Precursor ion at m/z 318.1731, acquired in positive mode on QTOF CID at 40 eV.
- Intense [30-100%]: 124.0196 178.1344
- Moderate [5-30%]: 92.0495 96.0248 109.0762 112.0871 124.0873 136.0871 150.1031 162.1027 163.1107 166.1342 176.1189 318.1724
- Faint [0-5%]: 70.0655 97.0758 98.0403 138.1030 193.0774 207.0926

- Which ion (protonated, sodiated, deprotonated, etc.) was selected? [M+H]+
- Chemical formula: C16H20FN5O
- Determine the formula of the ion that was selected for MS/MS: C16H21FN5O+
- What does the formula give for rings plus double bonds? 9
- Detected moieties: amide; pyridine; piperidine; aryl fluoride
- In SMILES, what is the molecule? CC(C)c1nc(C2CCCCN2C(=O)c2ccncc2F)n[nH]1
- Any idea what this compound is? 3-fluoro-4-{2-[5-(propan-2-yl)-1H-1,2,4-triazol-3-yl]piperidine-1-carbonyl}pyridine
